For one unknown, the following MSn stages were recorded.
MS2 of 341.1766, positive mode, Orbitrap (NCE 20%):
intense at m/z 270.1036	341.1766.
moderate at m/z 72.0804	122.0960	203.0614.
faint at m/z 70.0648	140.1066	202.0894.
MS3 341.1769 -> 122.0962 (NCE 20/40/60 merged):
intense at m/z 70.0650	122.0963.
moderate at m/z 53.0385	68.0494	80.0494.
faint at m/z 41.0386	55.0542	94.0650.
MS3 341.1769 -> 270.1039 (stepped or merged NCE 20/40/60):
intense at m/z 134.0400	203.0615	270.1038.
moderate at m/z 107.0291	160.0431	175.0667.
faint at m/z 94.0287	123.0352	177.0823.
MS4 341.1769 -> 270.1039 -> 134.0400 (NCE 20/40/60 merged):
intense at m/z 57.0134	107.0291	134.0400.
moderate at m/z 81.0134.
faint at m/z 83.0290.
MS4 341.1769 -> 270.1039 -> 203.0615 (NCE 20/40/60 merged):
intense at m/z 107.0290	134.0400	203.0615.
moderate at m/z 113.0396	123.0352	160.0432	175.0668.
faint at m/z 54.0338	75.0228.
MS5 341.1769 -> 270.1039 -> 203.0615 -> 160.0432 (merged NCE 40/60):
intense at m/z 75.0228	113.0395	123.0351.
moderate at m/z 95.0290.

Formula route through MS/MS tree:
C19H22FN4O+ -(C11H10FN3O)-> C8H12N+
C19H22FN4O+ -(C4H9N)-> C15H13FN3O+ -(C4H5N)-> C11H8FN2O+ -(C2H3O)-> C9H5FN2+
{"adduct": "[M+H]+", "formula": "C19H21FN4O", "smiles": "Cn1nc(-c2ccc(F)cc2)cc1C(=O)NCC#CCN1CCCC1"}
